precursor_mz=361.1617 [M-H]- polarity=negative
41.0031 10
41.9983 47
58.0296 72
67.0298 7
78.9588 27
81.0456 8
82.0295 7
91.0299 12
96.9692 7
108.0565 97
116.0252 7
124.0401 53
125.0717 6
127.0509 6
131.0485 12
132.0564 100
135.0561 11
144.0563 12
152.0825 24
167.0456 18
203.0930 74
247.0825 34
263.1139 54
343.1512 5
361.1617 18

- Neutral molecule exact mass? 362.1703
- Formulas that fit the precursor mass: C11H22F4N6O3 (+0.1 ppm), C15H26N2O8 (+0.2 ppm), C18H29Cl2FN2 (-0.6 ppm), C16H22N6O4 (-3.5 ppm), C14H29F3N2OS2 (+4.5 ppm); 33 CHNOPSFCl formulas within 5 ppm
- Deduce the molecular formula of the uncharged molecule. C16H22N6O4
- Major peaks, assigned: 263.1139 C12H15N4O3-, 203.0930 C10H11N4O-, 132.0564 C7H6N3-, 108.0565 C5H6N3-, 58.0296 C2H4NO-
- Which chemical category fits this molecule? Carboxylic acids and derivatives / Amino acids, peptides, and analogues
- From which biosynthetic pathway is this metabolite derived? Amino acids and Peptides / Small peptides
- Write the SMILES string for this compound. C1CCC(C(N)=O)N1C(=O)C(Cc1cnc[nH]1)NC(=O)C1CCC(=O)N1
- What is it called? protirelin
- Which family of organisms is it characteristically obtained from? Hominidae
- MS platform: Orbitrap ID-X, MSn scans merged into one pseudo-MS2
- Which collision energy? merged NCE 20/30/40/60
